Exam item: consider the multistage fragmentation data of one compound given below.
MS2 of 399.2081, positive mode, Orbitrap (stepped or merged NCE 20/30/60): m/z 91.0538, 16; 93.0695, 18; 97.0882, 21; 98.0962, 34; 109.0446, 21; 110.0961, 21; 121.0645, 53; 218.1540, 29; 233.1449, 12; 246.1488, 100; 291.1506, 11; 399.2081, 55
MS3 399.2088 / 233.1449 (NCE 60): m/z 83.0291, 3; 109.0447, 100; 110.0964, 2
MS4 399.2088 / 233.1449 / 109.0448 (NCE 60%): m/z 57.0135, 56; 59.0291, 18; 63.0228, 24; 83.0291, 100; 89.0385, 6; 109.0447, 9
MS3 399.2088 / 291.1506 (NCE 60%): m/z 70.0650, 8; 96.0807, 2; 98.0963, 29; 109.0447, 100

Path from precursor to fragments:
C23H28FN2O3+, minus C9H10O3 gives C14H18FN2+, minus C7H12N2 gives C7H6F+
C23H28FN2O3+, minus C7H8O gives C16H20FN2O2+
- PRECURSOR_TYPE: [M+H]+
- Formula: C23H27FN2O3
- Suggested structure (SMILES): Cc1cccc(OCC(=O)N2CCCC(C)(C(=O)NCc3cccc(F)c3)C2)c1
- Any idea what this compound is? N-[(3-FLUOROPHENYL)METHYL]-3-METHYL-1-[2-(3-METHYLPHENOXY)ACETYL]PIPERIDINE-3-CARBOXAMIDE
